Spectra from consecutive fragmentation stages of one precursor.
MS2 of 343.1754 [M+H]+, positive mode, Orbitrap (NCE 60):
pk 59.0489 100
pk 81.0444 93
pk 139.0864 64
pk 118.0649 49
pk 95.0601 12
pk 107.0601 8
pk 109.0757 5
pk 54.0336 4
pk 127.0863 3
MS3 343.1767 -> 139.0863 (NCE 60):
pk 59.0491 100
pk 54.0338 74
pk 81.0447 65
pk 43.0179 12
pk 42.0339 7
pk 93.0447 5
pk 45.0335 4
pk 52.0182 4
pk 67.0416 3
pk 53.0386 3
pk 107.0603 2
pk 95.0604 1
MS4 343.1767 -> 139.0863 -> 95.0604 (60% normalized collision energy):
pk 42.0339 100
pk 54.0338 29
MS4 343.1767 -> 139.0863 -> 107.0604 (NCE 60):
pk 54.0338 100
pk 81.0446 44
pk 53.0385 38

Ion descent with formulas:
C18H23N4O3+ -(C11H12N2O2)-> C7H11N2O+ -(C2H4O)-> C5H7N2+
C18H23N4O3+ -(C11H12N2O2)-> C7H11N2O+ -(CH4O)-> C6H7N2+
Formula: C18H22N4O3
Smiles: COCCn1cc(CNC(=O)C2Cc3ccccc3N2C(C)=O)cn1
